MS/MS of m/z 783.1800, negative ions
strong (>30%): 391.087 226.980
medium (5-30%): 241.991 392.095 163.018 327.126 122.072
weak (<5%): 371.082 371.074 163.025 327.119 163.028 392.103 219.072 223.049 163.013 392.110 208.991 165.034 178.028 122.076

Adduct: [2M-H]-
Formula: C15H16F4N4O2S
Precursor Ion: C30H31F8N8O4S2-
Fragments: 241.991 C7H4F4NO2S-; 122.072 C6H8N3-
Groups: tertiary amine; sulfonamide; benzene ring; piperazine; imidazole; trifluoromethyl; aryl fluoride
Smiles: c1cc(F)c(C(F)(F)F)cc1S(=O)(=O)N1CCN(C)C(c2ncc[nH]2)C1
Instrument: Bruker timsTOF Pro 2
Collision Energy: 60 eV
Ccs: 242.4
